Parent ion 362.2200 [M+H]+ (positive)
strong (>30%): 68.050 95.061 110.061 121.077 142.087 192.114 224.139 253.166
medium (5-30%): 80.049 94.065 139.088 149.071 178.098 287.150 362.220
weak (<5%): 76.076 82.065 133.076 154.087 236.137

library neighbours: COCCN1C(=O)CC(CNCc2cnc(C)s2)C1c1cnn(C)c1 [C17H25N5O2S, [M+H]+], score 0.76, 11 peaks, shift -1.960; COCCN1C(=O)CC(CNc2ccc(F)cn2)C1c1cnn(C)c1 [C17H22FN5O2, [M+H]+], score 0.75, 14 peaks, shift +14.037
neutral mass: 361.2114
formula: C18H27N5O3
fragments: 253.166 C12H21N4O2+, 224.139 C11H18N3O2+, 110.061 C6H8NO+
groups: lactam, methoxy, secondary amine, pyrazole
smiles: COCCN1C(=O)CC(CNCc2c(C)noc2C)C1c1cnn(C)c1
instrument: Bruker timsTOF Pro 2
collision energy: stepped 20/40/60 eV
ccs: 187.4
